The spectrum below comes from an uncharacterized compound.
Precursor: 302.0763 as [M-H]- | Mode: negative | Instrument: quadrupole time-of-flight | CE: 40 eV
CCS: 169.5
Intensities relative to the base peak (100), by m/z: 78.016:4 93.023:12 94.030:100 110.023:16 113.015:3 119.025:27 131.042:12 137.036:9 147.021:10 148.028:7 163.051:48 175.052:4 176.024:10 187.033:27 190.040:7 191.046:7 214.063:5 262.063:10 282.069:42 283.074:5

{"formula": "C12H12F3N3O3", "smiles": "C1CN(CC(F)(F)F)C(=O)C1NC(=O)c1cncc(O)c1"}
